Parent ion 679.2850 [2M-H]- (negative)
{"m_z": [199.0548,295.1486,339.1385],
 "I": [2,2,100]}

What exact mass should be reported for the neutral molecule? 340.1457
What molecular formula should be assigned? C16H24N2O4S
Assign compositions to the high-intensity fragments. 339.1385 C16H23N2O4S-
Annotation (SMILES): CN(C)c1cccc(S(=O)(=O)N2CCC(CCC(=O)O)CC2)c1
Compound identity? 3-{1-[3-(dimethylamino)benzenesulfonyl]piperidin-4-yl}propanoic acid
MS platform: Bruker timsTOF Pro 2
Which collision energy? 40 eV
CCS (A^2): 239.8
